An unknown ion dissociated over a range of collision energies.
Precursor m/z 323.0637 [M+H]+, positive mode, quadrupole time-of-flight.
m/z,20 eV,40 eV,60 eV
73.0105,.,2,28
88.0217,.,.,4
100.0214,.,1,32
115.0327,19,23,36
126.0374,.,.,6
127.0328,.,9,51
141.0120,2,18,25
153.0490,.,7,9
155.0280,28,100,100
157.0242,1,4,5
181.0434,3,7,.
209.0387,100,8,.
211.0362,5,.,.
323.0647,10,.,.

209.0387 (C9H9N2O2S+) dominates at low energy and 155.0280 (C6H7N2OS+) at high energy.
{"formula": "C13H14N4O2S2", "smiles": "Cc1cnc(NC(=O)C2CC2C(=O)Nc2ncc(C)s2)s1"}
